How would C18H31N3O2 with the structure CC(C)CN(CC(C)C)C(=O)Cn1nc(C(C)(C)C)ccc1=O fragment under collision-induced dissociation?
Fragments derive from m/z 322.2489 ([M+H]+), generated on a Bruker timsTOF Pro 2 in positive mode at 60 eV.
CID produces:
strong (>30%): 165.1029 [C9H13N2O+]
medium (5-30%): 91.0547 93.0706 [C7H9+] 108.0813 [C7H10N+] 122.0847 [C7H10N2+]
weak (<5%): 77.0395 80.0136 [C4H2NO+] 94.0658 [C6H8N+] 109.0402 [C5H5N2O+] 110.0965 [C7H12N+] 121.0657 [C8H9O+] 122.0615 [C7H8NO+] 130.1599 [C8H20N+] 137.0847 137.1082 [C8H13N2+]
Collision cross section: 180.2
